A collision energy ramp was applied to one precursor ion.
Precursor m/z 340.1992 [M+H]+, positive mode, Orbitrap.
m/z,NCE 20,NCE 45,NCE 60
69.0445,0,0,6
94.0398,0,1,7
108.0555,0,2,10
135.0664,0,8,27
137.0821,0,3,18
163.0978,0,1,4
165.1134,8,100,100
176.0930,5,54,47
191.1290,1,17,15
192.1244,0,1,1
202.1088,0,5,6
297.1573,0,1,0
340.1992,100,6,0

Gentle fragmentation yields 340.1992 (C16H22N9+) as the main ion, while stronger fragmentation makes 165.1134 (C8H13N4+) the main ion.
{"fragments": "191.1290 C10H15N4+; 176.0930 C8H10N5+; 165.1134 C8H13N4+; 137.0821 C6H9N4+; 135.0664 C6H7N4+", "formula": "C16H21N9", "smiles": "CCNc1ccnc(N2CCN(c3nccn4c(C)nnc34)CC2)n1", "name": "N-ethyl-2-(4-{3-methyl-[1,2,4]triazolo[4,3-a]pyrazin-8-yl}piperazin-1-yl)pyrimidin-4-amine"}
